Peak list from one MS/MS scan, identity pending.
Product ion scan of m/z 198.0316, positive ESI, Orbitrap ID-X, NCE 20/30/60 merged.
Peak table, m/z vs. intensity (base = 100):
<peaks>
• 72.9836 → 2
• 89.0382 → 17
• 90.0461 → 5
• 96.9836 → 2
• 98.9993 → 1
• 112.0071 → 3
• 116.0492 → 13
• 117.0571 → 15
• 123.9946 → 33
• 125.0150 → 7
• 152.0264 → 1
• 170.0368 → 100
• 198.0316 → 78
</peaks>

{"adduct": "[M+H]+", "neutral_mass": "197.0244", "precursor_ion": "C9H9ClNO2+", "fragments": "170.0368 C8H9ClNO+; 123.9946 C6H3ClN+; 117.0571 C8H7N+", "neutral_losses": "CO (carbon monoxide) to 170.0368; C3H6O2 (C3H6O2 (methyl acetate or propionic acid)) to 123.9946", "formula": "C9H8ClNO2", "rdbe": "6", "groups": "carboxylic acid; pyridine; aryl chloride", "smiles": "OC(=O)c1cc(C2CC2)c(Cl)cn1"}
